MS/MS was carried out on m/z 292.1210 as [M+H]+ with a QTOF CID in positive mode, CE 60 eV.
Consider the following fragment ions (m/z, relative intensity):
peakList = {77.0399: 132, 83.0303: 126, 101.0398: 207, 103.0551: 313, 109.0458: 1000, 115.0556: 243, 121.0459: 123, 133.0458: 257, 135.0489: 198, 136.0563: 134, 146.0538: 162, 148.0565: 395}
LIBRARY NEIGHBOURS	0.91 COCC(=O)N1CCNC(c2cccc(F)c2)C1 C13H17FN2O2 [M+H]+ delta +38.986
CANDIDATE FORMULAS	C13H14FN5O2 (+2.0 ppm), C10H15F2N5O3 (-2.0 ppm), C12H18FNO6 (+6.6 ppm), C8H17N7O3S (+8.1 ppm), C7H19ClFN5O4 (+9.5 ppm); 28 CHNOPSFCl formulas within 10 ppm
FORMULA	C13H14FN5O2
PRECURSOR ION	C13H15FN5O2+
FRAGMENTS	148.0565 C9H7FN+; 146.0538 C10H7F+; 136.0563 C8H7FN+; 135.0489 C8H6FN+; 133.0458 C9H6F+; 121.0459 C8H6F+; 109.0458 C7H6F+
SMILES	O=C(Cn1cnnn1)N1CCOC(c2ccc(F)cc2)C1
